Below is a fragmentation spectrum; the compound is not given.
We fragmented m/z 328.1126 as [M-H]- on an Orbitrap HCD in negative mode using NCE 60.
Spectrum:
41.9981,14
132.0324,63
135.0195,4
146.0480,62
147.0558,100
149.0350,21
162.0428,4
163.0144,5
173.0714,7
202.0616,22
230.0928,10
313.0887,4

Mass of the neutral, [M-H]- basis: 328.1126 + 1.0073 = 329.1199 Da
Accurate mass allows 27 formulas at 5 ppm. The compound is C17H19N3O2S (+0.2 ppm, 10 rings plus double bonds).
Proposed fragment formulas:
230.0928 C12H12N3O2-, loss of C5H6S
202.0616 C10H8N3O2-, loss of C7H10S
162.0428 C8H6N2O2-, loss of C9H12NS
147.0558 C8H7N2O-, loss of C9H11NOS
146.0480 C8H6N2O-, loss of C9H12NOS
132.0324 C7H4N2O-, loss of C10H14NOS
41.9981 CNO-, loss of C16H18N2OS; cyanate
Matched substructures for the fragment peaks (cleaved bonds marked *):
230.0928 *C(C)CNC(=O)c1ccc2[nH]c(=O)n(C)c2c1
202.0616 *CNC(=O)c1ccc2[nH]c(=O)n(C)c2c1
162.0428 *C(=O)c1ccc2[nH]c(=O)n(*)c2c1
147.0558 *c1ccc2[nH]c(=O)n(C)c2c1
Verdict: CC(CNC(=O)c1ccc2[nH]c(=O)n(C)c2c1)Cc1cccs1 (formula C17H19N3O2S).
